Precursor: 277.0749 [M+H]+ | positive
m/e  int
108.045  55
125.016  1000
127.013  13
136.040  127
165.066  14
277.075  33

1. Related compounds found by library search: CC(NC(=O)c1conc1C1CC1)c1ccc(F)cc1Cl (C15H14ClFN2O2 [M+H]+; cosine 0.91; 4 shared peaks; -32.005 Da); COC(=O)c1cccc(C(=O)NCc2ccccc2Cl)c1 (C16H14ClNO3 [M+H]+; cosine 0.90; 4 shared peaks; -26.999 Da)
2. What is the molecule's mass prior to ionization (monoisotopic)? 276.0666
3. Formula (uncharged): C14H13ClN2O2
4. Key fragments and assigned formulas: 136.040 C7H6NO2+, 125.016 C7H6Cl+, 108.045 C6H6NO+
5. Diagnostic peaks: 125.016 = chlorobenzyl
6. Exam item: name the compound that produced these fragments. N-[(4-chlorophenyl)methyl]-3-cyclopropyl-1,2-oxazole-4-carboxamide
7. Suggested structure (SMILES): O=C(NCc1ccc(Cl)cc1)c1conc1C1CC1
8. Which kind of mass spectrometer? Bruker timsTOF Pro 2
9. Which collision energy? 20 eV
10. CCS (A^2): 165.2
